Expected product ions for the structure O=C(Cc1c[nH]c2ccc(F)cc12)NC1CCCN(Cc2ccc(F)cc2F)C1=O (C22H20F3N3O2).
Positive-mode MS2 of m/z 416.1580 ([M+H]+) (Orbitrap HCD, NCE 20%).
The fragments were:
strong (>30%): 241.1147 [C12H15F2N2O+]
medium (5-30%): 148.0556 [C9H7FN+] 176.0506 [C10H7FNO+] 416.1579 [C22H21F3N3O2+]
weak (<5%): 115.0865 [C5H11N2O+]
